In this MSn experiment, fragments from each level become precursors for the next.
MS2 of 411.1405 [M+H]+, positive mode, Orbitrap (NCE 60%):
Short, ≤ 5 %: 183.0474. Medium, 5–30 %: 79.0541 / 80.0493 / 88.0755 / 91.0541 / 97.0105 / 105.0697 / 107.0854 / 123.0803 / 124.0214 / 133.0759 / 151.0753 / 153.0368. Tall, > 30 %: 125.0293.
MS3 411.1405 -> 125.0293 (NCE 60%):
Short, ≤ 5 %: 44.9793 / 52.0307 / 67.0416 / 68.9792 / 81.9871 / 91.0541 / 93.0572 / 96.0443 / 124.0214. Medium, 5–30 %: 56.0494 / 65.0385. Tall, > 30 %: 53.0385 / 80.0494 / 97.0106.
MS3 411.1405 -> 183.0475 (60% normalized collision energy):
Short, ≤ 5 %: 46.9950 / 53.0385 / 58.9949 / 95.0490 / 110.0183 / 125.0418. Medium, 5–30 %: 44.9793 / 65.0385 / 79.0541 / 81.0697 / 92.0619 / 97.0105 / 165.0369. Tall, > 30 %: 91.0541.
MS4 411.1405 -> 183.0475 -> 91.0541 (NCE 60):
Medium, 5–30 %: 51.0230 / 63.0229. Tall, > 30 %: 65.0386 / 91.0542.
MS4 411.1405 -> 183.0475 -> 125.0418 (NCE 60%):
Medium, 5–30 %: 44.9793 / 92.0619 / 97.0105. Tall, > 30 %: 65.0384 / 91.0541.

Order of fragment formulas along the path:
C19H27N2O4S2+ -(C13H20NO4S)-> C6H7NS+
C19H27N2O4S2+ -(C10H16N2O2S)-> C9H11O2S+ -(C2H4O2S)-> C7H7+
C19H27N2O4S2+ -(C10H16N2O2S)-> C9H11O2S+ -(C2H2O2)-> C7H9S+
Suggest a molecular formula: C19H26N2O4S2
Elucidated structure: COc1cc(C)c(C)cc1S(=O)(=O)NCC(c1cccs1)N1CCOCC1
